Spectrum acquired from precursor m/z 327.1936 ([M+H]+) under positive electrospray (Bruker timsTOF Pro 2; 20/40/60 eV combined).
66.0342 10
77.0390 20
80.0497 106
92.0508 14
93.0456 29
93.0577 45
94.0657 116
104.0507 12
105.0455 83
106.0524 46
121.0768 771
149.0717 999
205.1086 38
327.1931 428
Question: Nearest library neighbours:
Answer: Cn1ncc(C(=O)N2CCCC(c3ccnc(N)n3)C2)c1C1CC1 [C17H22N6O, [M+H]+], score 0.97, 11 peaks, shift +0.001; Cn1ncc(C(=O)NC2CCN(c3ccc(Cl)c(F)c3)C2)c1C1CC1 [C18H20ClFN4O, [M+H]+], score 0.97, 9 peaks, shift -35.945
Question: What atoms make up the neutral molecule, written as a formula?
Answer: C17H22N6O
Question: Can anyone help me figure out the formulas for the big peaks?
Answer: 149.0717 C8H9N2O+; 121.0768 C7H9N2+; 94.0657 C6H8N+
Question: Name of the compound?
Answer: 1-(5-cyclopropyl-1-methyl-1H-pyrazole-4-carbonyl)-4-(pyridazin-3-yl)-1,4-diazepane
Question: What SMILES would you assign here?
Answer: Cn1ncc(C(=O)N2CCCN(c3cccnn3)CC2)c1C1CC1
